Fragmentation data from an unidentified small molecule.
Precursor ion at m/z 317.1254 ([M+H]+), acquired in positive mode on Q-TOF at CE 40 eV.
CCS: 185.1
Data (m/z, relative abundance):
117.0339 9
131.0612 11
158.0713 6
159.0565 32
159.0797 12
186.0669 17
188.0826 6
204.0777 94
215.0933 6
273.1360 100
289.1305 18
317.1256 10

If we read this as [M+H]+, the neutral should be 317.1254 - 1.0073 = 316.1181 Da.
My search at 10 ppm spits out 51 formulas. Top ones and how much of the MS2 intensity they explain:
C8H22ClN6O3P +0.5 ppm, 90%
C15H16N4O4 +3.1 ppm, 100%
C9H17N8O3P +6.3 ppm, 100%
Rather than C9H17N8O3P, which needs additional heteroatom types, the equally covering C15H16N4O4 is selected (+3.1 ppm, RDBE 10).
Candidate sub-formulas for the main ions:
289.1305 C14H17N4O3+, loss of carbon monoxide (CO)
273.1360 C14H17N4O2+, loss of carbon dioxide (CO2)
186.0669 C10H8N3O+, loss of C5H9NO3
158.0713 C9H8N3+, loss of C6H9NO4
117.0339 C8H5O+, loss of C7H12N4O3
Rough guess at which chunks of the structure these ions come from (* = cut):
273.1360 *C1COCCN1C(=O)c1ccc(-n2cncn2)c(C)c1
186.0669 *C(=O)c1ccc(-n2cncn2)c(C)c1
158.0713 *c1ccc(-n2cncn2)c(C)c1
117.0339 *C(=O)c1ccc(*)c(C)c1
The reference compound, Cc1cc(C(=O)N2CCOCC2C(=O)O)ccc1-n1cncn1, has the formula C15H16N4O4.
